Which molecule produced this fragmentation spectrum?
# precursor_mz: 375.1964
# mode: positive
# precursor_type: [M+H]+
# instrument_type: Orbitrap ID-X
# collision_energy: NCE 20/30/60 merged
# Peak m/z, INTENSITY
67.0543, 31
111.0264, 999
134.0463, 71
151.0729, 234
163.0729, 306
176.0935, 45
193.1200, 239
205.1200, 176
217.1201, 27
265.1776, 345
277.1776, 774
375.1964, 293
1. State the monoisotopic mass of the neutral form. 374.1889
2. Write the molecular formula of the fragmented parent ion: C18H27N6OS+
3. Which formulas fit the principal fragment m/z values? 277.1776 C13H21N6O+, 265.1776 C12H21N6O+, 205.1200 C9H13N6+, 193.1200 C8H13N6+, 111.0264 C6H7S+
4. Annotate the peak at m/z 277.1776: C13H21N6O+
5. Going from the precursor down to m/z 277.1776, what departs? C5H6S
6. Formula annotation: C18H26N6OS
7. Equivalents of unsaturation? 9
8. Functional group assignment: alcohol, thiophene, imidazole, pyrimidine
9. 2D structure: n1(CCC)cnc2c(NCc3ccc(C)s3)nc(NC(CC)CO)nc21
10. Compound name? GV-58
